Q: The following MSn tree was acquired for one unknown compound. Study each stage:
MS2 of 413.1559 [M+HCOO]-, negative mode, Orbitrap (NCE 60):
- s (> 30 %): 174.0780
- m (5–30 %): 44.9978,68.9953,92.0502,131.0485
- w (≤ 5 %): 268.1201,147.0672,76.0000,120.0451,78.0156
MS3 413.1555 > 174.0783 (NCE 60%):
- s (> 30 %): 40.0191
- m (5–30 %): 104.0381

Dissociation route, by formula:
C17H20F3N6O3- -(C9H12F3NO3)-> C8H8N5-
Formula	C16H19F3N6O
Smiles	Cn1nccc1-c1ccc(N2CCC(C(=O)NCC(F)(F)F)CC2)nn1
